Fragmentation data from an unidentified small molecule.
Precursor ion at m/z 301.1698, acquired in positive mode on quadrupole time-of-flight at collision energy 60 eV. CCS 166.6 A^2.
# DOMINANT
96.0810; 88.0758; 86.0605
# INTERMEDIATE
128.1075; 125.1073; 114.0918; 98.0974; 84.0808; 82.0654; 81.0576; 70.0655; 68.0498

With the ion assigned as [M+H]+, the free molecule has mass 301.1698 - 1.0073 = 300.1625.
At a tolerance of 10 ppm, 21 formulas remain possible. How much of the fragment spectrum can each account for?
C11H18F2N8 +0.9 ppm, 100%
C13H24N4O2S +1.8 ppm, 100%
C8H19F3N8O -2.9 ppm, 100%
C18H21FN2O -4.2 ppm, 100%
C15H25ClN2O2 +6.9 ppm, 100%
Coverage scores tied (C13H24N4O2S, C11H18F2N8); formula set to C13H24N4O2S (+1.8 ppm, RDBE 4).
How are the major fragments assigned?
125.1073 C7H13N2+, loss of C6H12N2O2S
114.0918 C6H12NO+, loss of C7H13N3OS
96.0810 C6H10N+, loss of C7H15N3O2S
88.0758 C4H10NO+, loss of C9H15N3OS
86.0605 C4H8NO+, loss of C9H17N3OS
84.0808 C5H10N+, loss of C8H15N3O2S
82.0654 C5H8N+, loss of C8H17N3O2S
81.0576 C5H7N+, loss of C8H18N3O2S
68.0498 C4H6N+, loss of C9H19N3O2S
These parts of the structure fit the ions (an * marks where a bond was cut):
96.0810 *CN1CCC(*)C1C
88.0758 *C(*)N(C)CCO
86.0605 *C(*)N(C)CCO
84.0808 *C1CCN(*)C1C
Result: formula C13H24N4O2S, SMILES CCOc1nnc(CN2CCC(N(C)CCO)C2C)s1
